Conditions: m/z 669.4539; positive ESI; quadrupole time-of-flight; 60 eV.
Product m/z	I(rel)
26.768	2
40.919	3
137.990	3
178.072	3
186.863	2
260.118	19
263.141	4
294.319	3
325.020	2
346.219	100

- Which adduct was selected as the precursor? [2M+Na]+
- Proposed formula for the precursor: C32H58N10NaO4+
- Write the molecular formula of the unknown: C16H29N5O2
- Double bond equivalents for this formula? 5
- Molecular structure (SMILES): CCCN(CC)CC(C)NC(=O)c1cn(C2CCOCC2)nn1
